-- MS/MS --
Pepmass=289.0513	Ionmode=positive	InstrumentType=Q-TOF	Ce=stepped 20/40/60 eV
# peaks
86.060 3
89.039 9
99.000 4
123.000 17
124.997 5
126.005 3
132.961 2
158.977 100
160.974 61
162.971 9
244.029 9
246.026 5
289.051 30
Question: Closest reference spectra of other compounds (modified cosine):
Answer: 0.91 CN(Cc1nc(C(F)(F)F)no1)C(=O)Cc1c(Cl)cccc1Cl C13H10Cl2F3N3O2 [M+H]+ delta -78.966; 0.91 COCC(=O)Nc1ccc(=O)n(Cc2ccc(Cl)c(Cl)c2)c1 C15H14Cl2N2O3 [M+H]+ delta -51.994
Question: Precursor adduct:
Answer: [M+H]+
Question: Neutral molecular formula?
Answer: C12H14Cl2N2O2
Question: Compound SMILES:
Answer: NC(=O)C1CN(Cc2c(Cl)cccc2Cl)CCO1
Question: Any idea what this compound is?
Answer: 4-[(2,6-dichlorophenyl)methyl]morpholine-2-carboxamide
